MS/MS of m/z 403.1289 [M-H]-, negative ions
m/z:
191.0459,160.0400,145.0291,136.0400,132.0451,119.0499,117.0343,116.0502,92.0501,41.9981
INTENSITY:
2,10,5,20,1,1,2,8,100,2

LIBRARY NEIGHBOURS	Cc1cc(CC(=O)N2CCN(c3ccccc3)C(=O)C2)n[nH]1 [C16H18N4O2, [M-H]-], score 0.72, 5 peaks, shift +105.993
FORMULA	C23H20N2O5
GROUPS	carboxylic acid, amide, phenol, benzene ring
SMILES	O=C(O)c1ccc(NC(=O)C(Cc2ccc(O)cc2)NC(=O)c2ccccc2)cc1
NAME	bentiromide
INSTRUMENT	Orbitrap ID-X
COLLISION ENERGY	NCE 60
